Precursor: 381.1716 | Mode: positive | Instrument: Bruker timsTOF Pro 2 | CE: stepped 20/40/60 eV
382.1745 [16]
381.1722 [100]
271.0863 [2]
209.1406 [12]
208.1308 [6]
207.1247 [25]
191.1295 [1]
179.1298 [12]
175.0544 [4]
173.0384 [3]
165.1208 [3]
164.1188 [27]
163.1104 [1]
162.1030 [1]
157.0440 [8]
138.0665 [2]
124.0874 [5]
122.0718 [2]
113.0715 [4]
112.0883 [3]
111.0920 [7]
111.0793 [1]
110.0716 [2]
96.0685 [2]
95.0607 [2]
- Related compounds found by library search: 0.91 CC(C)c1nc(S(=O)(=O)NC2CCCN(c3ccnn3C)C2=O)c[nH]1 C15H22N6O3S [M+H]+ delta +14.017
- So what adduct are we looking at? [M+H]+
- Formulas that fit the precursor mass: C16H24N6O3S (+3.3 ppm), C11H25ClN10OS (+5.6 ppm), C16H26F6OS (+9.1 ppm), C14H29ClF3N2O2P (+9.5 ppm); 92 CHNOPSFCl formulas within 10 ppm
- Which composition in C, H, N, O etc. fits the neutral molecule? C16H24N6O3S
- Annotate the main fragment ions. 207.1247 C10H15N4O+, 179.1298 C9H15N4+, 164.1188 C9H14N3+
- Give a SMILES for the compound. Cc1cc(N2CCCC(NS(=O)(=O)c3c[nH]c(C(C)C)n3)C2=O)n(C)n1
